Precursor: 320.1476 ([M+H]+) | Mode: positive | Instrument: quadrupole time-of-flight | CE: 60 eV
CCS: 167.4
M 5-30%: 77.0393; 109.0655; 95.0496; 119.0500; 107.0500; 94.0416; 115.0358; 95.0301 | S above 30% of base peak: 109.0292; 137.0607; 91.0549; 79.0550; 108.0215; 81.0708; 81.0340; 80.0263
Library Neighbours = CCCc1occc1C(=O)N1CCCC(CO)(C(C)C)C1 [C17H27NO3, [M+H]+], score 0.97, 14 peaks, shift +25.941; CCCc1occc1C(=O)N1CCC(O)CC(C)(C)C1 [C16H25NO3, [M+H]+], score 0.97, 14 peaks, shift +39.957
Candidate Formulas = C7H23Cl2N9O (+0.2 ppm), C15H20F3NO3 (+2.5 ppm), C13H22F5NS (+3.2 ppm), C10H21ClF3N5O (+5.2 ppm); 37 CHNOPSFCl formulas within 10 ppm
Formula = C15H20F3NO3
Fragments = 115.0358 C6H5F2+, 95.0496 C6H7O+, 94.0416 C6H6O+, 81.0708 C6H9+, 81.0340 C5H5O+
Rdbe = 5
Name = 4-methoxy-1-(2-propylfuran-3-carbonyl)-4-(trifluoromethyl)piperidine
Smiles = c1cc(C(=O)N2CCC(OC)(C(F)(F)F)CC2)c(CCC)o1
